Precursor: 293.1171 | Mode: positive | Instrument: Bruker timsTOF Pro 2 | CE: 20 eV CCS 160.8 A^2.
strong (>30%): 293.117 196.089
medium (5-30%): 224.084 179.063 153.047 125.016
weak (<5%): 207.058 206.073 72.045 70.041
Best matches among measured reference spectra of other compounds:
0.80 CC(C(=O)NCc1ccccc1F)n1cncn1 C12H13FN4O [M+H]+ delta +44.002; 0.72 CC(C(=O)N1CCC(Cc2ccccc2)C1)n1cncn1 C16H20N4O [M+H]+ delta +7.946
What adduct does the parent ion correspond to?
[M+H]+
Predicted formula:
C14H17ClN4O
Annotated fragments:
224.084 C12H15ClNO+; 207.058 C12H12ClO+; 196.089 C11H15ClN+; 153.047 C9H10Cl+; 125.016 C7H6Cl+
Functional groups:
amide; benzene ring; aryl chloride
Resolved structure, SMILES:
CC(Cc1ccc(Cl)cc1)NC(=O)C(C)n1cncn1
